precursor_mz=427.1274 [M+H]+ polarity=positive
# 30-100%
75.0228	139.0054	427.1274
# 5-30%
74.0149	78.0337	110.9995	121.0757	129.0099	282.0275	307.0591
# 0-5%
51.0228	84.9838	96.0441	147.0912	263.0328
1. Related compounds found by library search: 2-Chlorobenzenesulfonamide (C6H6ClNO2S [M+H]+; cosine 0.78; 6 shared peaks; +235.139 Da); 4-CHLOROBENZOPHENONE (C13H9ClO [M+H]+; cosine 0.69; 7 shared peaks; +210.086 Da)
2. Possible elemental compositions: C15H24F2N4O4S2 (-1.4 ppm), C20H19ClN6O3 (-1.4 ppm), C10H25ClFN6O7P (+1.5 ppm), C17H20ClFN6O4 (-4.1 ppm); 132 CHNOPSFCl formulas within 5 ppm
3. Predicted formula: C20H19ClN6O3
4. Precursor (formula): C20H20ClN6O3+
5. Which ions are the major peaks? 307.0591 C13H12ClN4O3+, 121.0757 C7H9N2+, 75.0228 C6H3+
6. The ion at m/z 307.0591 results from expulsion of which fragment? C7H8N2
7. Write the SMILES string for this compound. Cn1c(=O)c(C(=O)N2CCN(c3ccccn3)CC2)nn(-c2ccc(Cl)cc2)c1=O
8. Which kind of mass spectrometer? Orbitrap ID-X, MSn scans merged into one pseudo-MS2
9. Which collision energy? merged NCE 15/20/40/45/60
